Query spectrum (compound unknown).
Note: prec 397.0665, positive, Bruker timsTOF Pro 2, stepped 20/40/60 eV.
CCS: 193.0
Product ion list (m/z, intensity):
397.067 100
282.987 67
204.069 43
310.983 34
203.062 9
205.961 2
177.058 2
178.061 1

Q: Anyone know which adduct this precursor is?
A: [M+H]+
Q: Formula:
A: C19H17BrN4O
Q: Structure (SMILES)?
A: NC1CCN(C(=O)c2cc(-c3cccnc3)nc3c(Br)cccc23)C1
Q: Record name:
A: 1-[8-bromo-2-(pyridin-3-yl)quinoline-4-carbonyl]pyrrolidin-3-amine
